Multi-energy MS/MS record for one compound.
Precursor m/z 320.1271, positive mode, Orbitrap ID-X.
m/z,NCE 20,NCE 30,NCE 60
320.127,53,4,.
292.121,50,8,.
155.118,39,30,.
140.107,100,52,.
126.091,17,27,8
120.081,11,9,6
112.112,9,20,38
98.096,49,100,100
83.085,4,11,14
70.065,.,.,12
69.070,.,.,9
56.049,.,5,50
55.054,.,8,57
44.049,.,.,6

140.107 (C8H14NO+) dominates at low energy and 98.096 (C6H12N+) at high energy.
Adduct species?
[M+H]+
Molecular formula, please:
C15H18ClN5O
SMILES:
CC1CCN(C(=O)Cn2nnnc2-c2ccc(Cl)cc2)CC1
Which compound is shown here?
1-{[5-(4-chlorophenyl)-1H-tetraazol-1-yl]acetyl}-4-methylpiperidine
